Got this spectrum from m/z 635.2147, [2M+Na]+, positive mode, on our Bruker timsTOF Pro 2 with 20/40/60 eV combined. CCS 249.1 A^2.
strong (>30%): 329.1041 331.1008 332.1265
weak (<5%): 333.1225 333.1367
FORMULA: C16H19ClN2O2
RDBE: 8
